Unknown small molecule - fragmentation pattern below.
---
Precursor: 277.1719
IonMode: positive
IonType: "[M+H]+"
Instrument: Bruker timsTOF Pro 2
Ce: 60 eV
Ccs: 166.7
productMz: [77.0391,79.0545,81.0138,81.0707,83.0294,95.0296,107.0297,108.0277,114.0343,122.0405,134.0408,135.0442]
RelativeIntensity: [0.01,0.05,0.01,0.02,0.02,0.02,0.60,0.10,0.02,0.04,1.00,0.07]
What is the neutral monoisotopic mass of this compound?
276.1638
Precursor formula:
C16H22FN2O+
Fragment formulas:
134.0408 C8H5FN+, 122.0405 C7H5FN+, 107.0297 C7H4F+, 79.0545 C6H7+
What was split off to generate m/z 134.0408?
C8H17NO
Predicted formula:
C16H21FN2O
Functional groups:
secondary amine, nitrile, benzene ring, aryl fluoride
In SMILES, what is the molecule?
C(#N)c1ccc(F)c(CNC(C)CC2CCOCC2)c1
